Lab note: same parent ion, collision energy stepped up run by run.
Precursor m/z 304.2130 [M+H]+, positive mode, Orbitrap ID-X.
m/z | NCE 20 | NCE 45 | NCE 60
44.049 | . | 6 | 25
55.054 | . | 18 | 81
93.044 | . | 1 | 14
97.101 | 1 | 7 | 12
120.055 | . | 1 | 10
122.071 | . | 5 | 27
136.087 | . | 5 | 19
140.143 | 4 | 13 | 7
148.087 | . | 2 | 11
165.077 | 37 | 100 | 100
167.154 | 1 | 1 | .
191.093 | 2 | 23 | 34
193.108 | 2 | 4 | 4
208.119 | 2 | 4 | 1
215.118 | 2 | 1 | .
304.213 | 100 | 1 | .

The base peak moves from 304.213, C16H26N5O+, at the lowest energy to 165.077, C7H9N4O+, at the highest.
FRAGMENTS	191.093 C9H11N4O+, 165.077 C7H9N4O+, 148.087 C8H10N3+, 140.143 C9H18N+, 136.087 C7H10N3+, 122.071 C6H8N3+, 120.055 C6H6N3+, 97.101 C7H13+
FORMULA	C16H25N5O
SMILES	NC(=O)c1cc(N2CCN(CC3CCCCC3)CC2)ncn1
